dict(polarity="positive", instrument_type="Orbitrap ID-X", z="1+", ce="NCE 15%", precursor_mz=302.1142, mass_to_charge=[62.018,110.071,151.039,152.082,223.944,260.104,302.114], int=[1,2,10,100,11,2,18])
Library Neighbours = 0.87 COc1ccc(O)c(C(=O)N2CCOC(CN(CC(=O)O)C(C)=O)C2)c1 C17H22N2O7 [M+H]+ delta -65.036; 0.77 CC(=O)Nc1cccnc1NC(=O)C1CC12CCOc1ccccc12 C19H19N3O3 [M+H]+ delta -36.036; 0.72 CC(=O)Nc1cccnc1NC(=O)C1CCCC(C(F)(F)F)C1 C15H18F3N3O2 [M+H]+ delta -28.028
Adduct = [M+H]+
Formula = C15H15N3O4
Fragments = 151.039 C8H7O3+
Groups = amide; methoxy; benzene ring; pyridine
Smiles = COc1ccc(Oc2ncccc2NC(C)=O)c(C(N)=O)c1
